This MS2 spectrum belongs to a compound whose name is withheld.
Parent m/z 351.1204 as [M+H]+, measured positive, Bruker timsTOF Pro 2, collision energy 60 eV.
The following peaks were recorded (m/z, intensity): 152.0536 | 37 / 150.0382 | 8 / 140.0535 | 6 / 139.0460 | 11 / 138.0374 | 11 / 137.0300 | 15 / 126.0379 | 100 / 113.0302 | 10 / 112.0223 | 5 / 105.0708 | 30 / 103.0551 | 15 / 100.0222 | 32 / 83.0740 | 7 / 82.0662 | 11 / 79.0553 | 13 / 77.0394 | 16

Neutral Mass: 350.1123
Formula: C17H22N2O2S2
Groups: sulfonamide, benzene ring, piperidine, thiazole
Smiles: CCc1ccccc1S(=O)(=O)N1CCCC(c2nc(C)cs2)C1
